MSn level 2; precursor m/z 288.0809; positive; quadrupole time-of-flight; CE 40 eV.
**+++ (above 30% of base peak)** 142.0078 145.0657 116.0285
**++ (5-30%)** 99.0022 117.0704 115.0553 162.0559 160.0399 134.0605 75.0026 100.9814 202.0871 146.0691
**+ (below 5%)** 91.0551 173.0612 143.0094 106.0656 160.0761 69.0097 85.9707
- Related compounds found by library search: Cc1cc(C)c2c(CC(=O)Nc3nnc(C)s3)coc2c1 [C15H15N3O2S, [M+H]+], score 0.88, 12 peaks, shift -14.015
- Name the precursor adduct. [M+H]+
- What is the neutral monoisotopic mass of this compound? 287.0728
- State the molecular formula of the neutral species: C14H13N3O2S
- Predicted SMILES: Cc1ccc2occ(CC(=O)Nc3nnc(C)s3)c2c1
- Compound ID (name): N-(5-methyl-1,3,4-thiadiazol-2-yl)-2-(5-methyl-1-benzofuran-3-yl)acetamide
